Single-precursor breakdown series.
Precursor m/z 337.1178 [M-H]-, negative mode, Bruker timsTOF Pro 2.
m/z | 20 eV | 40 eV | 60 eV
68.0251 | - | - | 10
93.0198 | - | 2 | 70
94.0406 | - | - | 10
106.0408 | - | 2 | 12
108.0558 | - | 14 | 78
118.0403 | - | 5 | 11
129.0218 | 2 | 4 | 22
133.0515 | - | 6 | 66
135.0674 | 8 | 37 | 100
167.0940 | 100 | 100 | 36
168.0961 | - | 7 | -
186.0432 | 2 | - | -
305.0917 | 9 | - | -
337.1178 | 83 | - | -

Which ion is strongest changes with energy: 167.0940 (C7H11N4O-) at the low end, 135.0674 (C6H7N4-) at the high end.
Which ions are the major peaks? 167.0940 C7H11N4O-; 135.0674 C6H7N4-; 133.0515 C6H5N4-; 129.0218 C5H6ClN2-; 118.0403 C6H4N3-; 108.0558 C5H6N3-; 106.0408 C5H4N3-; 93.0198 C3HN4-
Empirical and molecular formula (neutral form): C14H19ClN6O2
SMILES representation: COC1CC(c2ncn[nH]2)N(C(=O)Cn2nc(C)c(Cl)c2C)C1
